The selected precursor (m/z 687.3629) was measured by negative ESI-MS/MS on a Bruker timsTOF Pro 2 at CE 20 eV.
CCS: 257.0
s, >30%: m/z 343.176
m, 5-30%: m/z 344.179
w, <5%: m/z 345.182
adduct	[2M-H]-
formula	C18H24N4O3
